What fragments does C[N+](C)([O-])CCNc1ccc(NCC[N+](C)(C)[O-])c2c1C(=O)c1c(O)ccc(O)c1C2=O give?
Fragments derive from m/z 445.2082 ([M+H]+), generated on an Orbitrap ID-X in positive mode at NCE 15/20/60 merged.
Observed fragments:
above 30% of base peak: 58.065 [C3H8N+]. 5-30%: 72.080 [C4H10N+]; 367.153; 384.156 [C20H22N3O5+]. below 5%: 281.069; 305.093 [C18H13N2O3+]; 323.103 [C18H15N2O4+].
